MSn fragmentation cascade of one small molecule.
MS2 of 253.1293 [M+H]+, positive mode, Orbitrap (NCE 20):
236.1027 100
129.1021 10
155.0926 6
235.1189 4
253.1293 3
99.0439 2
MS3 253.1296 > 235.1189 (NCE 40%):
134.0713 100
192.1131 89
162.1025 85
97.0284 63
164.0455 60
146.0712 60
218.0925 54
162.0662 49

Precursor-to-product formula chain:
C11H17N4O3+ -(H2O)-> C11H15N4O2+
formula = C11H16N4O3
smiles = CCn1cc(NC(=O)C2CCOC2)c(C(N)=O)n1
